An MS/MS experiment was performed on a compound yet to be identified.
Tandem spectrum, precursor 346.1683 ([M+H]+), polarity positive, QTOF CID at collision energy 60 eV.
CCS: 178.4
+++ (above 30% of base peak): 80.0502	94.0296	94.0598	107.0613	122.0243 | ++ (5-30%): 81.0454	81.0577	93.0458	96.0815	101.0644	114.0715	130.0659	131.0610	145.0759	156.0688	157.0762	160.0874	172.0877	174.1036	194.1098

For [M+H]+ the neutral molecule weighs 346.1683 - 1.0073 = 345.1610.
Formula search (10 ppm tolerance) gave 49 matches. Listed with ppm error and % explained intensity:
C14H21F2N5O3 -0.6 ppm, 96%
C18H24N3O2P +1.2 ppm, 96%
C17H20FN5O2 +2.7 ppm, 100%
C14H24FN5O2S -7.1 ppm, 98%
The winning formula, C17H20FN5O2, shows a +2.7 ppm deviation and RDBE 10.
Observed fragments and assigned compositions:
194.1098 C10H13FN3+, loss of C7H8N2O2
157.0762 C10H9N2+, loss of C7H12FN3O2
122.0243 C6H4NO2+, loss of C11H17FN4
114.0715 C6H9FN+, loss of C11H12N4O2
101.0644 C5H8FN+, loss of C12H13N4O2
Interpreted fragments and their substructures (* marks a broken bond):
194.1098 *CC1CC(F)CN1Cc1ncccn1
122.0243 *C(=O)c1ccc(O)nc1
114.0715 *CC1CC(F)CN1C*
Formula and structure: C17H20FN5O2; CN(CC1CC(F)CN1Cc1ncccn1)C(=O)c1ccc(O)nc1
